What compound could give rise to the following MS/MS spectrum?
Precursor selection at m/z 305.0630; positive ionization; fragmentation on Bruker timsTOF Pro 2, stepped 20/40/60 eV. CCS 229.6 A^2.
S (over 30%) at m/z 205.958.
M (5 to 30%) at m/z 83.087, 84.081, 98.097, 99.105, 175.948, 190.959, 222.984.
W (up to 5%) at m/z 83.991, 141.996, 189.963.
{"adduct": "[M+H]+", "formula": "C11H16N2O4S2", "smiles": "CCC1(CNS(=O)(=O)c2csnc2C(=O)OC)CC1"}
